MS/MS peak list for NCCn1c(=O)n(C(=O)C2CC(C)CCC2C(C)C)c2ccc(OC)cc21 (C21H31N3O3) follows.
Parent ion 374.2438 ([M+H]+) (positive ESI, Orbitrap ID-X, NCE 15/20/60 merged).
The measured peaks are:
55.054 (8) 57.070 (5)
69.070 (5) 83.085 (18)
97.101 (2) 139.148 (2)
149.071 (15) 163.087 (10)
191.082 (50) 208.108 (100)
374.244 (6)
